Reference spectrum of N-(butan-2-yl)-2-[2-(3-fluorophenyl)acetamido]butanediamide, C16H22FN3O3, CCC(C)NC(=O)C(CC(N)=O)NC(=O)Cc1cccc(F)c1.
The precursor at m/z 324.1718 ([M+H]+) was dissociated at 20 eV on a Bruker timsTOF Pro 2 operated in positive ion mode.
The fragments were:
S >30%: 171.113 [C8H15N2O2+]. M 5-30%: 87.056 [C3H7N2O+] 109.045 [C7H6F+] 115.051 [C4H7N2O2+] 154.087 180.082 [C10H11FNO+] 223.088 [C11H12FN2O2+] 251.083 [C12H12FN2O3+] 289.135 [C16H18FN2O2+] 307.146 [C16H20FN2O3+]. W <5%: 98.024 [C4H4NO2+] 143.118 [C7H15N2O+] 154.068 [C8H9FNO+] 164.051 [C9H7FNO+].
